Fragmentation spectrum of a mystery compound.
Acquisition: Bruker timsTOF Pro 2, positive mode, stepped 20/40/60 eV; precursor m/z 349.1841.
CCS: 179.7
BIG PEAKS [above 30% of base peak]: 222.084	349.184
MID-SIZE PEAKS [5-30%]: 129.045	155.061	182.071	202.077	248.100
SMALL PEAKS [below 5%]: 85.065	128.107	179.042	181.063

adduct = [M+H]+
formula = C18H22F2N4O
smiles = N1(c2nc(C(F)F)nc3ccccc23)CCN(CC2CCCO2)CC1
